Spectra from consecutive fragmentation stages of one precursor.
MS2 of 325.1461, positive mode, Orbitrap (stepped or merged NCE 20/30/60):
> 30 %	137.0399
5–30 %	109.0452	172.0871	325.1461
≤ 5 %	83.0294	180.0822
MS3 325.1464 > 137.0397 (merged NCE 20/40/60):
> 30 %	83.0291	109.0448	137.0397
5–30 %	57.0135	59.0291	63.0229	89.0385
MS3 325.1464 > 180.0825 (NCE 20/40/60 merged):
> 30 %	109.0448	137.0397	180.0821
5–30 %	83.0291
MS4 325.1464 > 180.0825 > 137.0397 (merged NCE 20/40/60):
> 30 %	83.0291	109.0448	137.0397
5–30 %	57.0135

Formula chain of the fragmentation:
C18H18FN4O+ -(C10H12N4)-> C8H6FO+
C18H18FN4O+ -(C8H7N3)-> C10H11FNO+ -(C2H5N)-> C8H6FO+
So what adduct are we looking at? [M+H]+
Molecular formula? C18H17FN4O
What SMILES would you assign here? Cc1cccc(C(=O)NCCc2cnn(-c3ccccc3)n2)c1F
